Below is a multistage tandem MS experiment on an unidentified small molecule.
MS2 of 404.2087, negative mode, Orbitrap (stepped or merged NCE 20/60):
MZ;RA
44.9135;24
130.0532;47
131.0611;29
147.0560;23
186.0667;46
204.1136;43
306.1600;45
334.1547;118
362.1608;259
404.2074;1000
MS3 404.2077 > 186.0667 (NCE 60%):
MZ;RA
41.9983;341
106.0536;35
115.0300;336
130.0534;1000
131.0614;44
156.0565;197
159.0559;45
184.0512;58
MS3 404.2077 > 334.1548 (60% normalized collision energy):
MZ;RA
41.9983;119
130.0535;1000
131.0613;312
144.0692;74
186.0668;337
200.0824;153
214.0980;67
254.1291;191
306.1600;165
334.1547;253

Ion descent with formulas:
C23H26N5O2- -(C13H18N2O)-> C10H8N3O-
1. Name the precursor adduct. [M-H]-
2. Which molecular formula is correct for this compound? C23H27N5O2
3. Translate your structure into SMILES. C1C(=O)c2c(cnn2C(C)C)CC12CCN(C(=O)c1ccc3nc(C)[nH]c3c1)CC2
